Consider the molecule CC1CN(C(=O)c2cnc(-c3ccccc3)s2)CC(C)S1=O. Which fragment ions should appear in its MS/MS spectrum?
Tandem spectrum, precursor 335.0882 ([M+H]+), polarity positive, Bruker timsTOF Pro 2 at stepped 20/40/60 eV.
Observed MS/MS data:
peakList <- data.frame(mz = c(104.0497, 121.0109, 130.0688, 134.0185, 160.0218, 161.0289, 162.0375, 188.0169, 188.0530, 189.0605, 202.0690, 206.0276, 217.0438, 229.0435, 245.0747, 285.1060, 335.0890),
  intensity = c(9, 6, 4, 3, 16, 11, 32, 17, 16, 13, 4, 8, 2, 7, 23, 4, 100))
